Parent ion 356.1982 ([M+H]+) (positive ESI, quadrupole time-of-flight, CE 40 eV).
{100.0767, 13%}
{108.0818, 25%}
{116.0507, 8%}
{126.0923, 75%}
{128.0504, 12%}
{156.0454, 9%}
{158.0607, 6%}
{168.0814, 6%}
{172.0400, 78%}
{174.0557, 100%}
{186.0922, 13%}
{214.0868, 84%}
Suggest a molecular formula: C20H25N3O3. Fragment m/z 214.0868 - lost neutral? C7H14N2O. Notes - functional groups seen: amide; alcohol; tertiary amine; benzene ring; pyridine; pyrrolidine. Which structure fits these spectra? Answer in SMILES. C1(N2CCC(O)C2)CN(C(=O)c2cc3ccccc3nc2OCCC)C1.
